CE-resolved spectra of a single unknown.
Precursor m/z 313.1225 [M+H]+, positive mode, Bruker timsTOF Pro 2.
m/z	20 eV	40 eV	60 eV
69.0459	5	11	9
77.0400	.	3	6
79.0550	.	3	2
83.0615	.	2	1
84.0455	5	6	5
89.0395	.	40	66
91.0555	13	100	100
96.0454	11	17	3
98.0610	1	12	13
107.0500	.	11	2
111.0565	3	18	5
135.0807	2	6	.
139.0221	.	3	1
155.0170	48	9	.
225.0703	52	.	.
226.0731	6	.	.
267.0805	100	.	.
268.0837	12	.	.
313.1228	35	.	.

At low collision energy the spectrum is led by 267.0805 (C12H15N2O3S+); at high energy, 91.0555 (C7H7+) takes over.
fragments: 267.0805 C12H15N2O3S+; 225.0703 C10H13N2O2S+; 155.0170 C7H7O2S+; 111.0565 C5H7N2O+; 107.0500 C7H7O+; 98.0610 C5H8NO+; 96.0454 C5H6NO+; 91.0555 C7H7+
formula: C14H20N2O4S
smiles: CCOCc1cccc(S(=O)(=O)NC2CC(=O)N(C)C2)c1
